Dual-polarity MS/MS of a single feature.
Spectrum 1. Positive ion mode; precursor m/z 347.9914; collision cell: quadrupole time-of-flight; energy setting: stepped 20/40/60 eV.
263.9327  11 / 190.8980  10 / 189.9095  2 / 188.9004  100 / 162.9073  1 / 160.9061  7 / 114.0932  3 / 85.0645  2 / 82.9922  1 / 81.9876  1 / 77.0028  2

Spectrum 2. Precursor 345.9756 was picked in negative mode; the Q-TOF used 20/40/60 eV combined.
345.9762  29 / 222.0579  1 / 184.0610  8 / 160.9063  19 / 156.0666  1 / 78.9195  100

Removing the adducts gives 346.9841 from 347.9914 as [M+H]+, 346.9829 from 345.9756 as [M-H]-.
formula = C12H14BrNO4S
fragments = from the [M-H]- precursor, 184.0610 C8H10NO4-; 160.9063 C4H2BrS-; 78.9195 Br-
smiles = O=C(O)CN(C(=O)c1sccc1Br)C1CCOCC1
